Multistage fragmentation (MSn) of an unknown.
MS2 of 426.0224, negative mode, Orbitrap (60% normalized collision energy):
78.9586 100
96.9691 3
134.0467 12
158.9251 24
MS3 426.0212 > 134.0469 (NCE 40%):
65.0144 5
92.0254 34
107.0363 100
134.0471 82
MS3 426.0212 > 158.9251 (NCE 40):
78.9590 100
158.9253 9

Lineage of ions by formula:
C10H14N5O10P2- -(C5H10O10P2)-> C5H4N5-
C10H14N5O10P2- -(C10H13N5O4)-> HO6P2-
{"adduct": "[M-H]-", "formula": "C10H15N5O10P2", "class": "Nucleosides, nucleotides, and analogues > Purine nucleotides > Purine ribonucleotides", "smiles": "Nc1ncnc2c1ncn2C1OC(COP(=O)(O)OP(=O)(O)O)C(O)C1O", "name": "Adenosine 5'-diphosphate", "reported_from": "Arabidopsis thaliana, Homo sapiens, Escherichia coli, among others"}
